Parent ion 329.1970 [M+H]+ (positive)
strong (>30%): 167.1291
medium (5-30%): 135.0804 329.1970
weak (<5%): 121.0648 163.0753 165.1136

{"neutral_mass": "328.1899", "candidate_formulas": "C14H29FO7 (0.0 ppm), C18H24N4O2 (-0.6 ppm), C10H28N6O4S (+1.4 ppm), C13H27F3N4S (-3.4 ppm), C15H30F2O3S (+4.1 ppm); 16 CHNOPSFCl formulas within 5 ppm", "formula": "C18H24N4O2", "rdbe": "9", "groups": "amide, methoxy, benzene ring, piperidine", "smiles": "COc1cccc(CCC(=O)N2CCC(c3n[nH]c(C)n3)CC2)c1", "name": "3-(3-METHOXYPHENYL)-1-[4-(5-METHYL-4H-1,2,4-TRIAZOL-3-YL)PIPERIDIN-1-YL]PROPAN-1-ONE", "instrument": "Orbitrap ID-X", "collision_energy": "30% (normalized)"}
